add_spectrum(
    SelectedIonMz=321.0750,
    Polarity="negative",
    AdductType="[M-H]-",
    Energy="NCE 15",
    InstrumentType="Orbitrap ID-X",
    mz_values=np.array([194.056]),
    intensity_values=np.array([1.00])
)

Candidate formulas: C10H21F2O5PS (+2.3 ppm), C14H15ClN4O3 (-3.1 ppm), C12H14ClF3N4O (+4.5 ppm); 41 CHNOPSFCl formulas within 5 ppm. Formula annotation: C14H15ClN4O3. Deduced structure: COCc1cc(=O)n(CC(=O)Nc2ccc(Cl)cc2)c(N)n1. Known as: 2-[2-AMINO-4-(METHOXYMETHYL)-6-OXO-1,6-DIHYDROPYRIMIDIN-1-YL]-N-(4-CHLOROPHENYL)ACETAMIDE.
